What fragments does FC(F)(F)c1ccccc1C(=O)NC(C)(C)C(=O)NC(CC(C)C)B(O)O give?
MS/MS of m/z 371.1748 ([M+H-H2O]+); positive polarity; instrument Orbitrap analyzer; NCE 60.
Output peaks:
145.0258	7	C7H4F3+
173.0209	100	C8H4F3O+
174.0244	2
